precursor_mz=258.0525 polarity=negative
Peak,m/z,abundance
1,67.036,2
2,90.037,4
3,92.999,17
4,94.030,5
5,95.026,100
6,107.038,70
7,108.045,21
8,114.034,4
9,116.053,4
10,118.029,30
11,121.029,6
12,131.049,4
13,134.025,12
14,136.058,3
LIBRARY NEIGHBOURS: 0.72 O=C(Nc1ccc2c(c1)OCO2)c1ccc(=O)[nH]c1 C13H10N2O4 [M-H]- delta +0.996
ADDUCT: [M-H]-
CANDIDATE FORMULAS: C12H15ClFNS (0.0 ppm), C12H9N3O4 (+1.8 ppm), C9H16ClF2NOS (-4.4 ppm); 27 CHNOPSFCl formulas within 10 ppm
FORMULA: C12H9N3O4
FRAGMENTS: 134.025 C7H4NO2-; 118.029 C7H4NO-; 108.045 C6H6NO-; 107.038 C6H5NO-; 95.026 C4H3N2O-
SMILES: O=C(Nc1ccc2c(c1)OCO2)c1ccc(=O)[nH]n1
NAME: N-(1,3-dioxaindan-5-yl)-6-oxo-1,6-dihydropyridazine-3-carboxamide
INSTRUMENT: Bruker timsTOF Pro 2
COLLISION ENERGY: 60 eV
CCS: 159.7
